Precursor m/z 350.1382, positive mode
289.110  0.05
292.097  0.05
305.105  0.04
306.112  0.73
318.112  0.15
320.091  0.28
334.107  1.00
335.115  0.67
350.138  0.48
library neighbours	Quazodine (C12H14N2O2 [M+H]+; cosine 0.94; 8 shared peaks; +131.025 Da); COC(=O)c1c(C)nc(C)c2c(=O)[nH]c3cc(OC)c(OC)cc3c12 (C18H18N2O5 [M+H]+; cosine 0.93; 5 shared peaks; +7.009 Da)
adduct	[M]+
formula	C21H20NO4+
fragments	335.115 C20H17NO4+; 334.107 C20H16NO4+; 320.091 C19H14NO4+; 318.112 C20H16NO3+; 306.112 C19H16NO3+
neutral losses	CH3 (a methyl radical) to 335.115; CH4O (methanol) to 318.112
class	Alkaloids and derivatives / Protoberberine alkaloids and derivatives
smiles	COc1ccc2c(C)c3[n+](cc2c1OC)CCc1cc2c(cc1-3)OCO2
name	13-Methylberberine
instrument	Orbitrap ID-X
collision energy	45% (normalized)
